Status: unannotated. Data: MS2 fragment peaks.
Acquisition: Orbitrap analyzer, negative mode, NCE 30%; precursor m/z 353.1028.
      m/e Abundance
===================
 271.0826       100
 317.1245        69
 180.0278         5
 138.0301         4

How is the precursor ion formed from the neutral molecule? [M+Cl]-. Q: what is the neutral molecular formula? C15H18N4O4. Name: ethyl 6-amino-1-benzyl-2,4-dioxo-1,2,3,4-tetrahydro-5-pyrimidinyl(methyl)carbamate. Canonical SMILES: CCOC(=O)N(C)c1c(N)n(Cc2ccccc2)c(=O)[nH]c1=O.
